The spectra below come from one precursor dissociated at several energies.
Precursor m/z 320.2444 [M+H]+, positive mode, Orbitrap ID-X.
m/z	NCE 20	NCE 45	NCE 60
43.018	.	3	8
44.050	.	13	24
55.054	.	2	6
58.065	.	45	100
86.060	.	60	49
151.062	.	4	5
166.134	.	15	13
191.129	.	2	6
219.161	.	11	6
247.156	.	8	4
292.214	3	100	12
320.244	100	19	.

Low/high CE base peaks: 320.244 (C17H30N5O+) / 58.065 (C3H8N+).
Q: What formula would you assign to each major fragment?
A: 292.214 C15H26N5O+, 219.161 C12H19N4+, 86.060 C4H8NO+, 58.065 C3H8N+, 44.050 C2H6N+
Q: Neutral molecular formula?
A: C17H29N5O
Q: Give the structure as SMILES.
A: CC1CC(C)CN(c2nnc(C3CCC3)n2CC(=O)N(C)C)C1
